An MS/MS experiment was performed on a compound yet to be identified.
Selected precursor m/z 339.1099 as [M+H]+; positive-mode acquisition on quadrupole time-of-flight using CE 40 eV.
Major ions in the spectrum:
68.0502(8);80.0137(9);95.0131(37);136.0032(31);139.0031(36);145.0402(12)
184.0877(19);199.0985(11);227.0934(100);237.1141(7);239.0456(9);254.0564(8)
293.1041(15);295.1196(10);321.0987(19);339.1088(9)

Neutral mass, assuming [M+H]+: 339.1099 - 1.0073 = 338.1026 Da.
Tolerance 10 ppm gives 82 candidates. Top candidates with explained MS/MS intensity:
C14H15FN4O5 -0.1 ppm, 93%
C15H19N2O5P -1.6 ppm, 89%
C17H14N4O4 +3.3 ppm, 100%
Looks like C17H14N4O4 is the answer: fragments fit, +3.3 ppm, RDBE 13.
Top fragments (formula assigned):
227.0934 C12H11N4O+, loss of C5H4O3
184.0877 C11H10N3+, loss of C6H5NO4
139.0031 C6H3O4+, loss of C11H12N4
136.0032 C6H2NO3+, loss of C11H13N3O
95.0131 C5H3O2+, loss of C12H12N4O2
Compound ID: 5-{[3-(3-cyclopropyl-1H-1,2,4-triazol-5-yl)phenyl]carbamoyl}furan-2-carboxylic acid; molecular formula C17H14N4O4; SMILES O=C(O)c1ccc(C(=O)Nc2cccc(-c3nc(C4CC4)n[nH]3)c2)o1
